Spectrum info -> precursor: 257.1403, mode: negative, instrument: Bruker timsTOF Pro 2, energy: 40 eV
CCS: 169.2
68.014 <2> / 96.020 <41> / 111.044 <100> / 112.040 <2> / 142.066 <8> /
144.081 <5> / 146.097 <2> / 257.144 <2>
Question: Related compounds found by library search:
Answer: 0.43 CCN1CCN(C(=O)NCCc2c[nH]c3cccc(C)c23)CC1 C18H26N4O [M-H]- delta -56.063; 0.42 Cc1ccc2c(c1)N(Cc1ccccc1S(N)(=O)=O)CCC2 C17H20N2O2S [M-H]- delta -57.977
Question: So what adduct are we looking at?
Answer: [M-H]-
Question: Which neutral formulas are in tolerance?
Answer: C14H18N4O (-1.9 ppm), C6H20ClFN8 (-3.0 ppm), C9H18F4N4 (+3.2 ppm), C11H19FN4O2 (-6.3 ppm), C14H23FOS (+8.6 ppm); 10 CHNOPSFCl formulas within 10 ppm
Question: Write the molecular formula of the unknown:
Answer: C14H18N4O
Question: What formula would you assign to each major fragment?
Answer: 142.066 C10H8N-, 111.044 C4H5N3O-, 96.020 C3H2N3O-
Question: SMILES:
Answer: Cc1ccc2c(c1)CCCN2Cc1nn(C)c(=O)[nH]1
